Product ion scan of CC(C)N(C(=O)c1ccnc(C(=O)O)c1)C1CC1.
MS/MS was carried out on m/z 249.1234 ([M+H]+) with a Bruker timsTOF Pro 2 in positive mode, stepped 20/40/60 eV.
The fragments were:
# +++ (>30%)
91.0552 117.0582 118.0661 203.1186 231.1133 249.1240
# ++ (5-30%)
126.0922 146.0613
Ion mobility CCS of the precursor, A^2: 159.3
